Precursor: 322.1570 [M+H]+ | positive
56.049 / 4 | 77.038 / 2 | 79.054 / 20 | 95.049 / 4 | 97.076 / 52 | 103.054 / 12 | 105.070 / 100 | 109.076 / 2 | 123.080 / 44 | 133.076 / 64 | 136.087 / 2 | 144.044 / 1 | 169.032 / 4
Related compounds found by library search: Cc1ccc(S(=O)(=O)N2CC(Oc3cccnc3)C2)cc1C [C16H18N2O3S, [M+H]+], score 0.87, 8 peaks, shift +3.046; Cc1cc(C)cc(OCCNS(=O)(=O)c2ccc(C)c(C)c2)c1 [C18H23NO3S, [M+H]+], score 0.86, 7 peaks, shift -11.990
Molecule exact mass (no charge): 321.1511
What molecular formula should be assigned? C16H23N3O2S
Which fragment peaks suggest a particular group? 77.038 = phenyl
Any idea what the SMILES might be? Cc1cc(C)n(C(C)CNS(=O)(=O)c2ccc(C)c(C)c2)n1
Record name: N-[2-(3,5-Dimethyl-pyrazol-1-yl)-propyl]-3,4-dimethyl-benzenesulfonamide
Which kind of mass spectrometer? Orbitrap ID-X
Energy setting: NCE 60
